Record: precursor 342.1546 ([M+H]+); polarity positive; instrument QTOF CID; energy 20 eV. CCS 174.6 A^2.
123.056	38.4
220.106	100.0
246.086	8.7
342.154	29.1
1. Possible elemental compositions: C17H22ClF2N3 (+0.9 ppm), C15H18F3N5O (+2.9 ppm), C18H17F2N5 (+6.2 ppm); 42 CHNOPSFCl formulas within 10 ppm
2. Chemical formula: C15H18F3N5O
3. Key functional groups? amide, piperidine, imidazole, pyrazole, trifluoromethyl
4. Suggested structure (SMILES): CCc1[nH]ncc1C(=O)N1CCC(c2ncc(C(F)(F)F)[nH]2)CC1
